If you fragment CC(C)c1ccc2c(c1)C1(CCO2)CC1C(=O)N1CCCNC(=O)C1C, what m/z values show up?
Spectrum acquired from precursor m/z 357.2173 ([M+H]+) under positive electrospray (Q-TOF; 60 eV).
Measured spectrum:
1) (89.0386,0.31) <C7H5+>
2) (91.0544,0.62) <C7H7+>
3) (115.0545,0.47) <C9H7+>
4) (117.0704,0.39) <C9H9+>
5) (129.0702,0.46) <C10H9+>
6) (131.0494,0.33) <C9H7O+>
7) (131.0862,0.76) <C10H11+>
8) (141.0707,0.79) <C11H9+>
9) (144.0558,0.72) <C10H8O+>
10) (145.0290,0.22) <C9H5O2+>
11) (145.0651,0.49) <C10H9O+>
12) (157.0653,0.20) <C11H9O+>
13) (159.0812,1.00) <C11H11O+>
14) (169.0654,0.24) <C12H9O+>
15) (187.0758,0.71) <C12H11O2+>
16) (201.1276,0.30) <C14H17O+>
CCS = 186.4
